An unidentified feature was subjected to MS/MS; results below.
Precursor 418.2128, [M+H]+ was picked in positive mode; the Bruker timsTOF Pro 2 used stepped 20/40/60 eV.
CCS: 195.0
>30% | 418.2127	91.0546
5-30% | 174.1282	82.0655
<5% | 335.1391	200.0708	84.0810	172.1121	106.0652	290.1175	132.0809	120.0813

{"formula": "C25H27N3O3", "smiles": "c1cc(OCC(=O)NC2CCN(Cc3ccccc3)CC2)ccc1Oc1ccccn1"}
